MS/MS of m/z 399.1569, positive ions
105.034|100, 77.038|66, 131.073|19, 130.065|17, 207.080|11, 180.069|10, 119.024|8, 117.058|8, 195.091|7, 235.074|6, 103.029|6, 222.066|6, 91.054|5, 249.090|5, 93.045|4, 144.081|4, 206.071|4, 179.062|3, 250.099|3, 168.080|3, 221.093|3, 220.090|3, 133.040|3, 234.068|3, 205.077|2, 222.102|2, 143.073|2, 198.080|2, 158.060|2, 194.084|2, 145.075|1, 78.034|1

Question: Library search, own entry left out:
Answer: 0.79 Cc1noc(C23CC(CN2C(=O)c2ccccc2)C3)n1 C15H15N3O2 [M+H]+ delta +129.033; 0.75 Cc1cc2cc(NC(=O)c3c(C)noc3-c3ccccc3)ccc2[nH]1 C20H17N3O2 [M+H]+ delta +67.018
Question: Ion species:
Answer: [M+H]+
Question: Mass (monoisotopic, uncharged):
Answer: 398.1491
Question: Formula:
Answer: C22H18N6O2
Question: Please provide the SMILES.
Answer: Cc1cccc(-n2cc(C(=O)Nc3ccc(NC(=O)c4ccccc4)nc3)nn2)c1
Question: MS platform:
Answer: Bruker timsTOF Pro 2
Question: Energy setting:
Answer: 60 eV
Question: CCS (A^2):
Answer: 210.3
